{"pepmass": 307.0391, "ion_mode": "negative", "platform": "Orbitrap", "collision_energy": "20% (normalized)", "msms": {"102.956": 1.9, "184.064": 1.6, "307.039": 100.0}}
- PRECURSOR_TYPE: [M-H]-
- Molecular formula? C13H12N2O5S
- Inferred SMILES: COC(=O)c1c(S(C)(=O)=O)[nH]c(-c2ccccc2)nc1=O
- Substance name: methyl 4-(methylsulfonyl)-6-oxo-2-phenyl-1,6-dihydro-5-pyrimidinecarboxylate
